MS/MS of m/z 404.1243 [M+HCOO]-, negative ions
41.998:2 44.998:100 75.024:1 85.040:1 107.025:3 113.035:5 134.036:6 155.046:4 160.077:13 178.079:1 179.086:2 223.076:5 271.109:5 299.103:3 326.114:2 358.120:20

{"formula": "C21H17N3O3", "diagnostic_ions": "41.998 = cyanate", "smiles": "O=C(NCc1ncccn1)c1ccc2c(c1)CC(c1ccccc1)OC2=O", "instrument": "Orbitrap ID-X, MSn scans merged into one pseudo-MS2", "collision_energy": "NCE 15/20/40/60 merged"}
